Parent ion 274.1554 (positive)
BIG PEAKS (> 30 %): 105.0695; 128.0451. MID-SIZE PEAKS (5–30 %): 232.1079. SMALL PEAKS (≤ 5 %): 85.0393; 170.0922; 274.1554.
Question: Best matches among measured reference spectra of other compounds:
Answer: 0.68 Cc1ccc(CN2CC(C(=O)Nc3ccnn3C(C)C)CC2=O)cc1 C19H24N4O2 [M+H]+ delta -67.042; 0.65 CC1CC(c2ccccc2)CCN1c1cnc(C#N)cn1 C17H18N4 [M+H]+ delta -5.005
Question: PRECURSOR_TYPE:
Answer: [M+H]+
Question: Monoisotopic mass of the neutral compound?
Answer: 273.1477
Question: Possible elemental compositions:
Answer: C15H19N3O2 (+1.5 ppm), C10H22F3N3S (-1.9 ppm), C12H20FN3O3 (-2.7 ppm), C13H24NO3P (-4.6 ppm); 8 CHNOPSFCl formulas within 5 ppm
Question: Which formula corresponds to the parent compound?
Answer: C15H19N3O2
Question: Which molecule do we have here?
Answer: Mavacamten
Question: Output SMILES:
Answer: CC(Nc1cc(=O)n(C(C)C)c(=O)[nH]1)c1ccccc1
Question: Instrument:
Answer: Orbitrap ID-X
Question: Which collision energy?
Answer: 30% (normalized)
